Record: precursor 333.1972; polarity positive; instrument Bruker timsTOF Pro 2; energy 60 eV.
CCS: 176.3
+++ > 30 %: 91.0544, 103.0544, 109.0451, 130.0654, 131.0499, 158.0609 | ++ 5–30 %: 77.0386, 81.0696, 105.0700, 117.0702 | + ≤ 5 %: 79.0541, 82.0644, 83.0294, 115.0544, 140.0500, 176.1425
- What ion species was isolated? [M+H]+
- What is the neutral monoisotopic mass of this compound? 332.1889
- State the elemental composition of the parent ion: C22H25N2O+
- Assign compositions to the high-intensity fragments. 158.0609 C10H8NO+, 130.0654 C9H8N+, 117.0702 C9H9+, 105.0700 C8H9+, 103.0544 C8H7+, 91.0544 C7H7+, 81.0696 C6H9+, 77.0386 C6H5+
- State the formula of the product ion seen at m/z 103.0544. C8H7+
- Name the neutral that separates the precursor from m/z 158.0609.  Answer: C12H17N
- Which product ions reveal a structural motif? 77.0386 = phenyl
- Determine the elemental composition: C22H24N2O
- Rings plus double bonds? 12
- Detected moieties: tertiary amine; benzene ring; pyridine; piperidine
- Translate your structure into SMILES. C(c1c[nH]c(=O)c2ccccc12)N1CCCC(C)(c2ccccc2)C1
